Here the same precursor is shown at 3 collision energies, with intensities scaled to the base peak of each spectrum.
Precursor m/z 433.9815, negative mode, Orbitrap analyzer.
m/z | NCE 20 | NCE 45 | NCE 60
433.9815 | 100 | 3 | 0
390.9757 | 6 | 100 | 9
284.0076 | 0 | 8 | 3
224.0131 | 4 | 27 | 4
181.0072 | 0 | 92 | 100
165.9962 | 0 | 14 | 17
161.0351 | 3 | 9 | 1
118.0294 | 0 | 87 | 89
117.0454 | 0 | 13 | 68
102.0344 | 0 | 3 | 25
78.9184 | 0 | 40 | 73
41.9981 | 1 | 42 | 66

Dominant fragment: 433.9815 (C17H13BrN3O4S-) at low energy, 181.0072 (C7H5N2O2S-) at high energy.
Adduct: [M-H]-
Formula: C17H14BrN3O4S
Smiles: Cc1cc(Br)ccc1CC(=O)NS(=O)(=O)c1cccc(-c2nnco2)c1
